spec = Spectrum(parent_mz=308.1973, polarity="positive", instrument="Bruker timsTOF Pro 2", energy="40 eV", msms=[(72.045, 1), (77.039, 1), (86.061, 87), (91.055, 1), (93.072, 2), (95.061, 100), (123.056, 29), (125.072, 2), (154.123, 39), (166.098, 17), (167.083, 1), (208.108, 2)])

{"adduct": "[M+H]+", "formula": "C16H25N3O3", "groups": "amide, methoxy, morpholine, pyrazole", "name": "1-[3-(2-methoxycyclopentyl)morpholin-4-yl]-2-(1-methyl-1H-pyrazol-4-yl)ethan-1-one", "smiles": "COC1CCCC1C1COCCN1C(=O)Cc1cnn(C)c1"}
